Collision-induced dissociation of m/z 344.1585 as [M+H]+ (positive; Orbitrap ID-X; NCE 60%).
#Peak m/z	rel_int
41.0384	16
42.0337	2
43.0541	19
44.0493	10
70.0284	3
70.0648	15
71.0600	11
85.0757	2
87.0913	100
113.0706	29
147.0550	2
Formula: C16H20F3N3O2
Smiles: CC(C)C(=O)N1CCN(C(=O)Nc2ccccc2C(F)(F)F)CC1
